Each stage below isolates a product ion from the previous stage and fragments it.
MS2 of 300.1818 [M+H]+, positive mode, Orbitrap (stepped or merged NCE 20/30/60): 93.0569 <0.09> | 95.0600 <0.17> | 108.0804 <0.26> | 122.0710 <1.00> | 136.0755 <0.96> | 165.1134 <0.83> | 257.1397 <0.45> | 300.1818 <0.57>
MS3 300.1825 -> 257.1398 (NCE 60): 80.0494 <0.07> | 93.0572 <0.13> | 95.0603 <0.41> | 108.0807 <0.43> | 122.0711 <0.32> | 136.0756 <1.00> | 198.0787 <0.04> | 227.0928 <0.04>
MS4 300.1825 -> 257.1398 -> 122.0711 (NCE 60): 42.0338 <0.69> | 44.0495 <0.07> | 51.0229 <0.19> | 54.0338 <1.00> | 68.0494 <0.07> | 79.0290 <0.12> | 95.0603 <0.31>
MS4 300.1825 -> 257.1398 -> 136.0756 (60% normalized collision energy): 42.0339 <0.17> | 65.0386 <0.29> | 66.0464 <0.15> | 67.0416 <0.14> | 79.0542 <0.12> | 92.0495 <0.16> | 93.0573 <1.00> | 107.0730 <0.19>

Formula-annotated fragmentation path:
C16H22N5O+ -(C2H5N)-> C14H17N4O+ -(C8H9NO)-> C6H8N3+
C16H22N5O+ -(C2H5N)-> C14H17N4O+ -(C6H7N3)-> C8H10NO+
Question: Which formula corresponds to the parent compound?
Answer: C16H21N5O
Question: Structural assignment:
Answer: Cc1cc(C)c(CNc2ncnc3c2CN(C)CC3)c(=O)[nH]1
